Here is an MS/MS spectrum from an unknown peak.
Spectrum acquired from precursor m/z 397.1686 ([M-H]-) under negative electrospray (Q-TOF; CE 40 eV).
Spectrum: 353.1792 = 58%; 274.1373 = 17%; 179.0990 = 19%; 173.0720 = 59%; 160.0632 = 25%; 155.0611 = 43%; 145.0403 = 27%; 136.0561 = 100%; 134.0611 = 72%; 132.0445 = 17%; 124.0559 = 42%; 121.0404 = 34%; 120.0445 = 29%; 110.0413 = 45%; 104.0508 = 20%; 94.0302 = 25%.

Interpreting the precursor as [M-H]- gives M = 397.1686 + 1.0073, i.e. 398.1759 Da.
Taking C21H23FN4O3 from the 102 candidates at 10 ppm (+1.1 ppm error, RDBE 12).
Assign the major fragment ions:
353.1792 C20H22FN4O-, loss of carbon dioxide (CO2)
173.0720 C10H9N2O-, loss of C11H13FN2O2
155.0611 C10H7N2-, loss of C11H15FN2O3
136.0561 C8H7FN-, loss of C13H15N3O3
134.0611 C8H8NO-, loss of C13H14FN3O2
124.0559 C7H7FN-, loss of C14H15N3O3
121.0404 C6H5N2O-, loss of C15H17FN2O2
120.0445 C7H6NO-, loss of C14H16FN3O2
110.0413 C6H5FN-, loss of C15H17N3O3
The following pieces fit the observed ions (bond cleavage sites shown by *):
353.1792 *c1ccc(C(=O)NC2(CN3CCN(c4ccc(F)cc4)CC3)CC2)nc1
173.0720 *CC1(NC(=O)c2ccc(*)cn2)CC1
121.0404 *NC(=O)c1ccc(*)cn1
110.0413 *N(*)c1ccc(F)cc1
Identified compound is 6-[(1-{[4-(4-fluorophenyl)piperazin-1-yl]methyl}cyclopropyl)carbamoyl]pyridine-3-carboxylic acid; C21H23FN4O3; O=C(O)c1ccc(C(=O)NC2(CN3CCN(c4ccc(F)cc4)CC3)CC2)nc1
Some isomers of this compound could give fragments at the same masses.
